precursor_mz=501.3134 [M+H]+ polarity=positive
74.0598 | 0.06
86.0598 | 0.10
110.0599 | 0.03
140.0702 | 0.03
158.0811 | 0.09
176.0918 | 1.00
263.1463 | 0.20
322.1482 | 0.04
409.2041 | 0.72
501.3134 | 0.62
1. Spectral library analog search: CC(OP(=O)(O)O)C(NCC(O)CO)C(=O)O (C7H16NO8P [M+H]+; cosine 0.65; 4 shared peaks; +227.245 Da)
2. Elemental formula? C21H40N8O6
3. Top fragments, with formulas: 158.0811 C7H12NO3+; 110.0599 C6H8NO+; 86.0598 C4H8NO+; 74.0598 C3H8NO+
4. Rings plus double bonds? 6
5. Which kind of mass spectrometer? Orbitrap ID-X
6. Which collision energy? NCE 20%
